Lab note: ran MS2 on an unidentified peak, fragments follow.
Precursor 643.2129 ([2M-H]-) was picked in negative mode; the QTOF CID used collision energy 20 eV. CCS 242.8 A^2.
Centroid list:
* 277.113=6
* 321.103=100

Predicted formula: C14H18N4O3S
Q: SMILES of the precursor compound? c1(C(C)C(=O)NCc2nc(C(=O)O)cs2)c(C)nn(C)c1C
